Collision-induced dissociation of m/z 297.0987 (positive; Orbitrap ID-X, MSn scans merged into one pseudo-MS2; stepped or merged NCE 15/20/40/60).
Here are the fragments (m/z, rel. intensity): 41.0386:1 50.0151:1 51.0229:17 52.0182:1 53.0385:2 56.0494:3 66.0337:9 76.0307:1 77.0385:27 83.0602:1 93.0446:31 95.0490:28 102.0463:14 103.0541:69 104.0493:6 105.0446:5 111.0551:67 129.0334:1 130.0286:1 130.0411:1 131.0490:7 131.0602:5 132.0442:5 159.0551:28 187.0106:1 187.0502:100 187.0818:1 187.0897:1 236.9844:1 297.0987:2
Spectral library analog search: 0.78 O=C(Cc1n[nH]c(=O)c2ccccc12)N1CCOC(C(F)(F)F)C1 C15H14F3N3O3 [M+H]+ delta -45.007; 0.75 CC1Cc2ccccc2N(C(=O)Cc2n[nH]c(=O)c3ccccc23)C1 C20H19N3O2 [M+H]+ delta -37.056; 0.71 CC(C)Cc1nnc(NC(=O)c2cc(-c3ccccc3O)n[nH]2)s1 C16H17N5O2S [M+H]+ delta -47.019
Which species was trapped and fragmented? [M+H]+
Assigned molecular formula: C15H12N4O3
Q: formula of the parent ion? C15H13N4O3+
What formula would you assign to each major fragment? 187.0502 C10H7N2O2+; 159.0551 C9H7N2O+; 111.0551 C5H7N2O+; 93.0446 C5H5N2+; 77.0385 C6H5+
Proposed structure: O=C(Cc1n[nH]c(=O)c2ccccc12)Nc1ccc[nH]c1=O
